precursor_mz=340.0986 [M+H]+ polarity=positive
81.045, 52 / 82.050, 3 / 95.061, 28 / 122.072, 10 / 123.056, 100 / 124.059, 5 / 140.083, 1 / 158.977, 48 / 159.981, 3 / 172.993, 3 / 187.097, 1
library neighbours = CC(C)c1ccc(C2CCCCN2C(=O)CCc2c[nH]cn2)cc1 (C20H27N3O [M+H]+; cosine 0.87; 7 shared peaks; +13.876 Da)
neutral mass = 339.0905
candidate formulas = C16H19Cl2N3O (+2.4 ppm), C9H15ClF5N5O (+8.2 ppm), C11H21ClF3NO3S (+9.0 ppm); 81 CHNOPSFCl formulas within 10 ppm
formula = C16H19Cl2N3O
fragments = 158.977 C7H5Cl2+; 123.056 C6H7N2O+; 81.045 C4H5N2+
smiles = c1cc(CC(C)(C)NC(=O)CCc2c[nH]cn2)c(Cl)cc1Cl
instrument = Bruker timsTOF Pro 2
collision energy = 40 eV
ccs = 177.1
